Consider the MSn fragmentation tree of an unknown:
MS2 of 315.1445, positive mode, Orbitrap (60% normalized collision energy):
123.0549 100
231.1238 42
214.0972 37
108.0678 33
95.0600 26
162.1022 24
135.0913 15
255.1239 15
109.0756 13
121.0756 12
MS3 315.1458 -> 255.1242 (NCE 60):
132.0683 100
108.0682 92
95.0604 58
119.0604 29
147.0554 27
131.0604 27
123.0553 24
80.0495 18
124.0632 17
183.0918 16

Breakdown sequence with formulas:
C16H19N4O3+ -(C2H4O2)-> C14H15N4O+
1. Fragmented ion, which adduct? [M+H]+
2. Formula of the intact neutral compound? C16H18N4O3
3. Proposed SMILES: CC(=O)Nc1ccc(Oc2ccc(NC(C)=O)c(N)c2)cc1N
